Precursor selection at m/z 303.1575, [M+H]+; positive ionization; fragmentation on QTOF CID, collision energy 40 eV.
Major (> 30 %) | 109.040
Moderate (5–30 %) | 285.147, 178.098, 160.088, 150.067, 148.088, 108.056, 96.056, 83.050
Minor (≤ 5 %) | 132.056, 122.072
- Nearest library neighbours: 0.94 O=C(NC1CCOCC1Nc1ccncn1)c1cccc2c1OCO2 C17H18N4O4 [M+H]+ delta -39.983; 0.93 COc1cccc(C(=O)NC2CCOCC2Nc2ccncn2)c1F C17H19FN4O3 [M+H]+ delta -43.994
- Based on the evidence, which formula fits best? C14H18N6O2
- What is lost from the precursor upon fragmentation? H2O (water) to 285.147
- Substructures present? amide; pyrazole; pyrimidine
- Please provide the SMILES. c1(NC2COCCC2NC(=O)c2ccn(C)n2)ccncn1
